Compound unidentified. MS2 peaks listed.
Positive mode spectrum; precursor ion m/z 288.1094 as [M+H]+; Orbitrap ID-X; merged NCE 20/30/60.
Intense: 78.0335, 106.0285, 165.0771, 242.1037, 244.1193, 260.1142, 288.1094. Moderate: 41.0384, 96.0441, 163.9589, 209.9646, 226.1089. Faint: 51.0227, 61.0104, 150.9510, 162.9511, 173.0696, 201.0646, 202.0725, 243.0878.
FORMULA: C13H13N5O3
SMILES: Cc1nnc(NC(=O)c2ccc(C(=O)O)nc2)n1C1CC1
